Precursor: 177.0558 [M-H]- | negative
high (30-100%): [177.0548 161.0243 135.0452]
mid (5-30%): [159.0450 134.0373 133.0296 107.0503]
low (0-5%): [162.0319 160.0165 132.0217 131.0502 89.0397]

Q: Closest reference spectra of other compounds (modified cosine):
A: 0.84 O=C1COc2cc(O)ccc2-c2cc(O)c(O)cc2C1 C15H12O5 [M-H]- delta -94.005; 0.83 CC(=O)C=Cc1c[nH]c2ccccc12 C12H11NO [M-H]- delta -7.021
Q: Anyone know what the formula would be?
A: C10H10O3
Q: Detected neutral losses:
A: H2O (water) to 159.0450
Q: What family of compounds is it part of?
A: Cinnamic acids and derivatives
Q: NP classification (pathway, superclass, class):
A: Shikimates and Phenylpropanoids; Phenylpropanoids (C6-C3)
Q: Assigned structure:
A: CC(=O)C=Cc1ccc(O)c(O)c1
Q: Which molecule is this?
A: Osmundacetone
Q: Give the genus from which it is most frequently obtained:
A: Inonotus
Q: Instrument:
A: Orbitrap ID-X, MSn scans merged into one pseudo-MS2
Q: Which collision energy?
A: stepped or merged NCE 20/40/45/60
